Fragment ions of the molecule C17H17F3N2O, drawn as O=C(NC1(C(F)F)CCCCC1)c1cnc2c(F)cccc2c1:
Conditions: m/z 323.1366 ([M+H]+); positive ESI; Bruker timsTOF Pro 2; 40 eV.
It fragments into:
'128.0498': 4
'146.0404': 10
'148.0560': 12
'164.0511': 14
'176.0514': 4
'191.0620': 100
'283.1248': 4
'323.1370': 19
